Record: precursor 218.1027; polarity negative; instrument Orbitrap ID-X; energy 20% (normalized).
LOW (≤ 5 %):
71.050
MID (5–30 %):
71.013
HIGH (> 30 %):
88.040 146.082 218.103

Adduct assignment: [M-H]-
Empirical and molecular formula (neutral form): C9H17NO5
Give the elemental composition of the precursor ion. C9H16NO5-
What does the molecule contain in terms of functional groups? carboxylic acid, amide, alcohol
Top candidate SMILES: CC(C)(CO)C(O)C(=O)NCCC(=O)O
Substance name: pantothenic acid
Which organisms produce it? Caenorhabditis elegans
